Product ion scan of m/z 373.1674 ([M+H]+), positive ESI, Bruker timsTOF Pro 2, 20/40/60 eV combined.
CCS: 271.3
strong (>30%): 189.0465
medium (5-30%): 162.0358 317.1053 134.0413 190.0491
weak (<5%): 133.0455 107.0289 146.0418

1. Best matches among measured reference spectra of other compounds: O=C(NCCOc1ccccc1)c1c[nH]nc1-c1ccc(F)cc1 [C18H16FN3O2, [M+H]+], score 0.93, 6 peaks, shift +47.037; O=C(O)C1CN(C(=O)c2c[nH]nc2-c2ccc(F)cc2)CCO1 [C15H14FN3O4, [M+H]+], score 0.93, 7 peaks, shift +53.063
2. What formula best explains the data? C19H21FN4O3
3. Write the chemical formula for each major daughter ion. 317.1053 C15H14FN4O3+; 189.0465 C10H6FN2O+
4. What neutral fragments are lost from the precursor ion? C4H8 (butene) to 317.1053
5. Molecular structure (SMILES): CC(C)(C)OCc1cc(CNC(=O)c2c[nH]nc2-c2ccc(F)cc2)no1
